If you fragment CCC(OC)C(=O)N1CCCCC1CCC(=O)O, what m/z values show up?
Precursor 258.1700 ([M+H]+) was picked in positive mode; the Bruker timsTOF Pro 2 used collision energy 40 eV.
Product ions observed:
mid: 73.065 [C4H9O+]	81.070 [C6H9+]	95.086 [C7H11+]	122.096 [C8H12N+]	123.081 [C8H11O+]	138.092 [C8H12NO+]	158.118 [C8H16NO2+]. high: 140.107 [C8H14NO+].
CCS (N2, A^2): 153.5
